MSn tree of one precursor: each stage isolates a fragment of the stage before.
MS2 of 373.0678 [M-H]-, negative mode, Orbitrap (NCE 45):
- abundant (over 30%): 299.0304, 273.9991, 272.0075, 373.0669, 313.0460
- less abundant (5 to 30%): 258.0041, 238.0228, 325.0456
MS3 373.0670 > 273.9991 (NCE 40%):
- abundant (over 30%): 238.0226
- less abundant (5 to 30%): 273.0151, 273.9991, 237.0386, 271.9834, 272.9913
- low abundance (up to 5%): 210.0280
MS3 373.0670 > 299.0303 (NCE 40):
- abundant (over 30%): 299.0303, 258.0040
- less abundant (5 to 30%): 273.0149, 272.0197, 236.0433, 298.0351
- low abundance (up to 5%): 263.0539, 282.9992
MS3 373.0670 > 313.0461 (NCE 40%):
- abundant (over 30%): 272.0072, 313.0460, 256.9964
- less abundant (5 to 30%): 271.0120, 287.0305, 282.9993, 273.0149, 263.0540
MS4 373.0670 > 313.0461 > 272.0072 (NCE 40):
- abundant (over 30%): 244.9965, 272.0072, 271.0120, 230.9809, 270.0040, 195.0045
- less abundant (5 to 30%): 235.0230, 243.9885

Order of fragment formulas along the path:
C15H13ClF3N4O2- -(C3H6O2)-> C12H7ClF3N4-
C15H13ClF3N4O2- -(C2H4O2)-> C13H9ClF3N4- -(C3H5)-> C10H4ClF3N4-
{"formula": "C15H14ClF3N4O2", "smiles": "Cc1[nH]c2c(N3CCOC(CO)C3)c(C#N)c(C(F)(F)F)nc2c1Cl"}
